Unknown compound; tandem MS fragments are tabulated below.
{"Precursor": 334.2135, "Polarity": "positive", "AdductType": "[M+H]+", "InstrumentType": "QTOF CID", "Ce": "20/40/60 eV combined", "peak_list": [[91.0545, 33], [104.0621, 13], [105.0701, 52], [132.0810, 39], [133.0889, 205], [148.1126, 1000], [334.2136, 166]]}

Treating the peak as [M+H]+ leaves a neutral of 334.2135 - 1.0073 = 333.2062 Da.
Formula: C18H27N3O3, +2.9 ppm, RDBE 7 (one of 18 candidates at 10 ppm).
Annotated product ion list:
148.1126 C10H14N+, loss of C8H14N2O3
133.0889 C9H11N+, loss of C9H17N2O3
132.0810 C9H10N+, loss of C9H18N2O3
105.0701 C8H9+, loss of C10H19N3O3
91.0545 C7H7+, loss of C11H21N3O3; benzyl/tropylium
Here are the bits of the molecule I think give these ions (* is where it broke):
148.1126 *C(Cc1ccccc1)N(C)C
105.0701 *C(*)Cc1ccccc1
91.0545 *Cc1ccccc1
These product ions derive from COC(=O)N1CCCN(C(=O)C(Cc2ccccc2)N(C)C)CC1, molecular formula C18H27N3O3.
Exact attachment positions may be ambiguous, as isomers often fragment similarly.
